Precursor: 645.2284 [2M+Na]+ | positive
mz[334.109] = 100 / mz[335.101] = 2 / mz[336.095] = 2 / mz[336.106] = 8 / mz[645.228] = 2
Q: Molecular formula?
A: C15H21NO4S
Q: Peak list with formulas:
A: 334.109 C15H21NNaO4S+
Q: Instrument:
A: Bruker timsTOF Pro 2
Q: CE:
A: 20/40/60 eV combined
Q: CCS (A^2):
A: 235.7
